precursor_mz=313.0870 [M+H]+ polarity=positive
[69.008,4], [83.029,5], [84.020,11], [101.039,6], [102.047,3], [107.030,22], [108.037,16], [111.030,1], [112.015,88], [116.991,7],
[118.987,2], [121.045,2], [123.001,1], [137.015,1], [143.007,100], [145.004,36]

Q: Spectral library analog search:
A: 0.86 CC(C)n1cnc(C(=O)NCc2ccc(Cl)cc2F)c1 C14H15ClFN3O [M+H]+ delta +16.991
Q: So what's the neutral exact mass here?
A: 312.0789
Q: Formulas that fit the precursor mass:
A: C15H18Cl2N2O (+0.3 ppm), C13H14ClFN4O2 (+2.5 ppm), C21H12O3 (+3.5 ppm), C11H18F2N2O2S2 (+6.2 ppm); 67 CHNOPSFCl formulas within 10 ppm
Q: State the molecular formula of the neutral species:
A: C13H14ClFN4O2
Q: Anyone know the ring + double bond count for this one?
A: 8
Q: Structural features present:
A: amide, benzene ring, aryl fluoride, aryl chloride
Q: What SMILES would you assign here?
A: c1ccc(F)c(C(C)(C)CNC(=O)c2nc(=O)[nH][nH]2)c1Cl
Q: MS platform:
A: Bruker timsTOF Pro 2
Q: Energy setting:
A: 60 eV
Q: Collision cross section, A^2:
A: 167.4
